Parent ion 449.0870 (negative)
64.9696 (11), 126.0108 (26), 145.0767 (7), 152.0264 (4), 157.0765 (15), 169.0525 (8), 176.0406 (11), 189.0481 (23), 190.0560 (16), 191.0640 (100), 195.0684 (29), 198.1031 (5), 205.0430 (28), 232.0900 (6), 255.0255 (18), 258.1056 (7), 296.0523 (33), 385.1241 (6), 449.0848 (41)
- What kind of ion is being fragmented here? [M-H]-
- Possible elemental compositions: C20H23ClN4O2S2 (-1.8 ppm), C12H16ClF5N8O3 (-2.5 ppm), C13H28ClN4O5PS2 (+3.4 ppm), C14H18F3N8O2PS (-4.5 ppm); 183 CHNOPSFCl formulas within 5 ppm
- Formula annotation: C20H23ClN4O2S2
- How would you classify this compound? Organoheterocyclic compounds > Diazinanes > Piperazines
- Write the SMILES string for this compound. N1(S(=O)(=O)c2c(C)sc(C)c2-c2cc(C)[nH]n2)CCN(c2cccc(Cl)c2)CC1
- Which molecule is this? 1-(3-CHLOROPHENYL)-4-{[2,5-DIMETHYL-4-(3-METHYL-1H-PYRAZOL-5-YL)THIOPHEN-3-YL]SULFONYL}PIPERAZINE
- Instrument: Orbitrap ID-X
- CE: NCE 20/30/45/60 merged
